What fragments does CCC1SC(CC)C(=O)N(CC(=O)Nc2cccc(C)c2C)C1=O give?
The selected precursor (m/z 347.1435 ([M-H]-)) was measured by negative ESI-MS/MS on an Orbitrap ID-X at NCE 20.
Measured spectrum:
- Strong (>30%): 313.154 [C18H21N2O3-]
- Medium (5-30%): 143.052 [C7H11OS-] / 152.071 [C8H10NO2-] / 166.086 [C9H12NO2-] / 203.081 [C11H11N2O2-] / 277.100 / 347.141 [C18H23N2O3S-]
